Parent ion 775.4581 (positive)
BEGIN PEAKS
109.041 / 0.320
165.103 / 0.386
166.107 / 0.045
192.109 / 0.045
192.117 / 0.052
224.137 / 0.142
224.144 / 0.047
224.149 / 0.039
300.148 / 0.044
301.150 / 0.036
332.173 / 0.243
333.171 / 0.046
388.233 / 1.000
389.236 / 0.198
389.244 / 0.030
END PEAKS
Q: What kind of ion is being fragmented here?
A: [2M+H]+
Q: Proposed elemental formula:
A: C20H29N5O3
Q: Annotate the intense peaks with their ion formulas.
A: 388.233 C20H30N5O3+, 165.103 C9H13N2O+, 109.041 C5H5N2O+
Q: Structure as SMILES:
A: COC1(c2nc(C3CC3)no2)CCN(C(=O)c2cn(C(C)(C)C)nc2C)CC1
Q: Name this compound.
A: 1-(1-tert-butyl-3-methyl-1H-pyrazole-4-carbonyl)-4-(3-cyclopropyl-1,2,4-oxadiazol-5-yl)-4-methoxypiperidine
Q: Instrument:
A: Bruker timsTOF Pro 2
Q: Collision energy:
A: 20/40/60 eV combined
Q: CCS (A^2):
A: 287.9
